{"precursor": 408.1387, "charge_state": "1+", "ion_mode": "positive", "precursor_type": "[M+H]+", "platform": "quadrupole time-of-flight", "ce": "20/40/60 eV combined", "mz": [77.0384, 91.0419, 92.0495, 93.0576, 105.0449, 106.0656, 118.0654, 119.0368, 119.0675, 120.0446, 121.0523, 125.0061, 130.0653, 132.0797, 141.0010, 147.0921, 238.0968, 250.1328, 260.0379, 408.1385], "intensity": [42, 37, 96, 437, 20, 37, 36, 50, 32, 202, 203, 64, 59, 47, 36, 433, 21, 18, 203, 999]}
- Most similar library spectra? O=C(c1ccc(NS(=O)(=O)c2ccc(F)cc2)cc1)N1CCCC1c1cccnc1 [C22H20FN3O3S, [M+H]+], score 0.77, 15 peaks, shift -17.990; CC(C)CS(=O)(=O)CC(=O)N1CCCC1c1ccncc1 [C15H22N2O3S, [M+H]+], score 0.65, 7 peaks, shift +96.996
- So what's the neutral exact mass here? 407.1304
- Formula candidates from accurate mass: C22H21N3O3S (+2.6 ppm), C12H19F6N7S (-3.1 ppm), C20H23F2N3S2 (+3.1 ppm); 157 CHNOPSFCl formulas within 10 ppm
- Top-ranked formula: C22H21N3O3S
- What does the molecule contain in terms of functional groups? amide, aniline nitrogen, sulfonamide, benzene ring, pyridine, pyrrolidine
- SMILES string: O=C(c1cccc(NS(=O)(=O)c2ccccc2)c1)N1CCCC1c1cccnc1
